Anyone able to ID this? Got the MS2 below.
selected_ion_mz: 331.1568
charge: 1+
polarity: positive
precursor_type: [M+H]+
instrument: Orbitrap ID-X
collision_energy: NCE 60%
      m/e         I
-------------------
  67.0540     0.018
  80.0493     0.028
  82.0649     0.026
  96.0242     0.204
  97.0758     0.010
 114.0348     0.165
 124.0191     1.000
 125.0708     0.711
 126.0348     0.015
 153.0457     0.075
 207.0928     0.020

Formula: C17H19FN4O2
Proposed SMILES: CCc1cnc(OC2CCN(C(=O)c3cncc(F)c3)CC2)nc1
